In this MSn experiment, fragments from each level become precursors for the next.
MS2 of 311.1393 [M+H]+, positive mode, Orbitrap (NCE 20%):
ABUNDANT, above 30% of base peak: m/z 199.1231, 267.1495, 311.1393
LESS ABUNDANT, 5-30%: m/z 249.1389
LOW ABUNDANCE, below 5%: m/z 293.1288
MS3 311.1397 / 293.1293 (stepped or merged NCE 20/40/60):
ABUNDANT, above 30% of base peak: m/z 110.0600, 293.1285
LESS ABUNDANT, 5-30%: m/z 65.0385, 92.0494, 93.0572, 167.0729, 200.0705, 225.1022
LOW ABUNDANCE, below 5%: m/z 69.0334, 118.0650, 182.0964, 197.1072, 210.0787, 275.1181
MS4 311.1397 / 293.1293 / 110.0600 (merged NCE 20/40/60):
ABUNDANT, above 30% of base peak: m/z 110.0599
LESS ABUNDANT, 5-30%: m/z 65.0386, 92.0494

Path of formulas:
C18H19N2O3+, minus H2O gives C18H17N2O2+
FORMULA	C18H18N2O3
SMILES	Cc1ccc(Cc2ccccn2)cc1NC(=O)C1(C(=O)O)CC1
